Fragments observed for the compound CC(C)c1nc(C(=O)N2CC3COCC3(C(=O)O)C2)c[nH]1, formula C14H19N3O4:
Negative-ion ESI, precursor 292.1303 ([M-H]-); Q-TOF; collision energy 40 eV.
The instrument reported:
[{82.0680, 2} C5H8N-;{94.0540, 3} C5H6N2-;{108.0698, 8} C6H8N2-;{109.0779, 100} C6H9N2-;{136.0644, 2} C7H8N2O-;{152.0826, 40} C7H10N3O-;{156.0667, 82} C7H10NO3-;{202.0972, 2};{218.1300, 48} C12H16N3O-;{248.1412, 16} C13H18N3O2-]
Collision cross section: 168.3
